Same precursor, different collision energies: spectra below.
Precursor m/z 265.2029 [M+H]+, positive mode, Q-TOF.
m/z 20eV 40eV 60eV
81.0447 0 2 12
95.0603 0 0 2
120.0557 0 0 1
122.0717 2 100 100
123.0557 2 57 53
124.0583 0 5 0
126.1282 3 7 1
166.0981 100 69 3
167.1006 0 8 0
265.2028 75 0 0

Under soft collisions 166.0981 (C8H12N3O+) leads; under hard collisions 122.0717 (C6H8N3+) leads.
Assign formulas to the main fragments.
166.0981 C8H12N3O+, 123.0557 C6H7N2O+, 122.0717 C6H8N3+, 81.0447 C4H5N2+
Formula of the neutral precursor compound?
C14H24N4O
Inferred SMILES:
Cc1cc(C(=O)NCCN2CCCC(C)C2)nn1C
Identified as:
1,5-dimethyl-N-[2-(3-methylpiperidin-1-yl)ethyl]-1H-pyrazole-3-carboxamide
